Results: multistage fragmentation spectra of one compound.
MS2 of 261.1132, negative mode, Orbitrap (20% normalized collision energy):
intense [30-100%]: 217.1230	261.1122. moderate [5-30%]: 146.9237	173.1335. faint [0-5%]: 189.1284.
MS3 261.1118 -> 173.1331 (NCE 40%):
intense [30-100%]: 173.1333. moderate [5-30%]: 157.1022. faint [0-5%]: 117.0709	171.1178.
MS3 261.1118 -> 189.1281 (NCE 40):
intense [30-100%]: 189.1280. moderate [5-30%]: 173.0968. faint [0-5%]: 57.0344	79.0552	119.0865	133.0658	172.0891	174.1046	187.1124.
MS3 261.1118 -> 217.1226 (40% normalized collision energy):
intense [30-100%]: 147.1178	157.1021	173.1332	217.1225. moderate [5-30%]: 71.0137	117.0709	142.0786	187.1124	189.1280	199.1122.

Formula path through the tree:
C15H17O4- -(C2O4)-> C13H17-
C15H17O4- -(C2O3)-> C13H17O-
C15H17O4- -(CO2)-> C14H17O2-
Q: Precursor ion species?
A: [M-H]-
Q: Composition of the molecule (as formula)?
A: C15H18O4
Q: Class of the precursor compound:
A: Prenol lipids / Terpene lactones
Q: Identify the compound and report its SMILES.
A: CC1(C)CC2C=C(C(=O)O)C3COC(=O)C(=C)C23C1
Q: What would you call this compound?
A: pentalenolactone E
